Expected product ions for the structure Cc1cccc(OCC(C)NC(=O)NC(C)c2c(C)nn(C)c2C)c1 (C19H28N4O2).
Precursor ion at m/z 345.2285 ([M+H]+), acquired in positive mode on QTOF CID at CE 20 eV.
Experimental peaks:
**big peaks, 30-100%** 111.092 [C6H11N2+]	137.108 [C8H13N2+]	345.229 [C19H29N4O2+]
**mid-size peaks, 5-30%** 180.114 [C9H14N3O+]
